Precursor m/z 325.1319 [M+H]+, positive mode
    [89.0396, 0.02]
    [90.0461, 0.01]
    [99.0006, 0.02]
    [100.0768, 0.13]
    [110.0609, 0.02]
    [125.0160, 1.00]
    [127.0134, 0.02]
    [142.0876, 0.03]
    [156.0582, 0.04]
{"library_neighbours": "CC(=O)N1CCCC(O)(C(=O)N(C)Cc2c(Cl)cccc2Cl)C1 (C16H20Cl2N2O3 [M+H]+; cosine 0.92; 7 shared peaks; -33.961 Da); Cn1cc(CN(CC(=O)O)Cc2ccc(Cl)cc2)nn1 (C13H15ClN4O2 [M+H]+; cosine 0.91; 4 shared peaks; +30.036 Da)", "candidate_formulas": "C12H22FN2O5P (-1.3 ppm), C16H21ClN2O3 (+1.7 ppm), C8H19F3N4O6 (-3.2 ppm); 49 CHNOPSFCl formulas within 10 ppm", "formula": "C16H21ClN2O3", "fragments": "156.0582 C8H11ClN+, 125.0160 C7H6Cl+, 100.0768 C5H10NO+", "rdbe": "7", "smiles": "CC(=O)N1CCCC(O)(C(=O)N(C)Cc2ccccc2Cl)C1", "instrument": "Bruker timsTOF Pro 2", "collision_energy": "40 eV", "ccs": "169.2"}
